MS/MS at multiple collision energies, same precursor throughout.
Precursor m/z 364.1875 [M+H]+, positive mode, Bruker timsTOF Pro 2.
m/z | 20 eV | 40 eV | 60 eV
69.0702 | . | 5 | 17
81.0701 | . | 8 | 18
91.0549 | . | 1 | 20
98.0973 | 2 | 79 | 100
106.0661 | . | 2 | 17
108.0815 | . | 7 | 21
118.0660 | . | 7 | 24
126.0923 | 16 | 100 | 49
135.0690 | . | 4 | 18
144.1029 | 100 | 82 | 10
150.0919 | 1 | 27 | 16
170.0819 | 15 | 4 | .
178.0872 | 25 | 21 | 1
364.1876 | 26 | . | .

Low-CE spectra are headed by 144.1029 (C7H14NO2+); high-CE spectra are headed by 98.0973 (C6H12N+).
MS2 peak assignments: 178.0872 C10H12NO2+; 170.0819 C8H12NO3+; 150.0919 C9H12NO+; 144.1029 C7H14NO2+; 135.0690 C8H9NO+; 126.0923 C7H12NO+; 118.0660 C8H8N+; 108.0815 C7H10N+
Predicted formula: C18H25N3O5
SMILES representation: COCC(=O)Nc1cccc(CNC(=O)N2CCC(C(=O)O)C(C)C2)c1
